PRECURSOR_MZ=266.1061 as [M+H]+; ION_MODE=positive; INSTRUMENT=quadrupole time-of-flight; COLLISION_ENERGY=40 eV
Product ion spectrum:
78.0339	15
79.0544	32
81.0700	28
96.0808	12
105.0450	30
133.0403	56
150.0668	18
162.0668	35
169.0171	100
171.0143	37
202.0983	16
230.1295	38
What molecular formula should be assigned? C13H16ClN3O. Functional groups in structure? urea; pyridine; piperidine; aryl chloride. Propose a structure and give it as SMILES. Cc1c(Cl)cncc1NC(=O)N1CCCC2CC21.
